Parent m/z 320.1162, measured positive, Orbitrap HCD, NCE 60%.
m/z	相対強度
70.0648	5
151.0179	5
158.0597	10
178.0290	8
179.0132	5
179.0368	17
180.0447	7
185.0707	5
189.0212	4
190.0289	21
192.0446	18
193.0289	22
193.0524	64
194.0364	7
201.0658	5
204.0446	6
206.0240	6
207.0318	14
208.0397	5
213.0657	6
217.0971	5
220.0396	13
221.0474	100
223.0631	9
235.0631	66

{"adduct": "[M+H]+", "formula": "C16H18ClN3O2", "fragments": "235.0631 C12H12ClN2O+; 223.0631 C11H12ClN2O+; 221.0474 C11H10ClN2O+; 207.0318 C10H8ClN2O+; 193.0524 C10H10ClN2+; 180.0447 C12H6NO+; 179.0368 C9H8ClN2+; 158.0597 C10H8NO+", "smiles": "COc1ccc2ncc(Cl)c(N(C)CC(=O)NC3CC3)c2c1"}
